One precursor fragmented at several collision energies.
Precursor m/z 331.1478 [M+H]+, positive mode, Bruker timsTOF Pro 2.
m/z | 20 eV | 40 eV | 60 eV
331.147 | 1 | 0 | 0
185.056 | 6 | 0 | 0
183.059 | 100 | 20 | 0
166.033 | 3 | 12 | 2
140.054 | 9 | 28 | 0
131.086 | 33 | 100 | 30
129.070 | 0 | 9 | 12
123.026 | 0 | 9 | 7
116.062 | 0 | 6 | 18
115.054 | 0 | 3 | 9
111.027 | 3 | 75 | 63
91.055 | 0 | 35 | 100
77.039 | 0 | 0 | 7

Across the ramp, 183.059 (C8H11N2OS+) is the base peak at the low end and 91.055 (C7H7+) at the high end.
1. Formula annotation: C18H22N2O2S
2. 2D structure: O=C(NC(CCCO)c1ccccc1)N1CCc2sccc2C1
